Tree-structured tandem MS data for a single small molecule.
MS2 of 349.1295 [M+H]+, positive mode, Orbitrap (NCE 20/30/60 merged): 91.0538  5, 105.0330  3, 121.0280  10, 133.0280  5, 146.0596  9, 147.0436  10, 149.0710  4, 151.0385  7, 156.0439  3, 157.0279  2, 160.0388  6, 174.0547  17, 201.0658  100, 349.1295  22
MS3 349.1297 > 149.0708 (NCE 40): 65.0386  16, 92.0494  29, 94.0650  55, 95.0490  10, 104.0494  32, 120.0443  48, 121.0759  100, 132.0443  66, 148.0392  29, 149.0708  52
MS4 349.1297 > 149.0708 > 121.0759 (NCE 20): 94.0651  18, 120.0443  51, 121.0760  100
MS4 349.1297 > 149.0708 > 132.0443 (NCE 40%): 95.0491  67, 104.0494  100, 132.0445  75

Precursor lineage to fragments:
C19H17N4O3+ -(C11H8N2O2)-> C8H9N2O+ -(CO)-> C7H9N2+
C19H17N4O3+ -(C11H8N2O2)-> C8H9N2O+ -(H3N)-> C8H6NO+
- So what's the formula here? C19H16N4O3
- Structure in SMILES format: Cn1cc(Oc2ccccc2C(=O)Nc2ccc3c(c2)CC(=O)N3)cn1
